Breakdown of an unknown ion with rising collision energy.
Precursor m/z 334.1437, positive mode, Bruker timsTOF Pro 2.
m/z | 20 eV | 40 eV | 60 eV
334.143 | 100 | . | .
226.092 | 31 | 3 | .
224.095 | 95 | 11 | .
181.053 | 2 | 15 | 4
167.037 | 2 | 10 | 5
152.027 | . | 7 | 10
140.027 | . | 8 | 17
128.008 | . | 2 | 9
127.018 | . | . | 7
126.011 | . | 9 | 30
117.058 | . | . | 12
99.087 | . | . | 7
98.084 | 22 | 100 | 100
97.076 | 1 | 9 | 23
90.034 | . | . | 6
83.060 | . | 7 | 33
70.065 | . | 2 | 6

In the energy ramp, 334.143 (C16H21ClN5O+) starts as the base peak and 98.084 (C5H10N2+) ends as it.
Question: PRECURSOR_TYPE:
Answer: [M+H]+
Question: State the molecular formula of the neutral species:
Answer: C16H20ClN5O
Question: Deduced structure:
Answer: Clc1ccc(CN2CCN(Cc3noc(C4CC4)n3)CC2)nc1
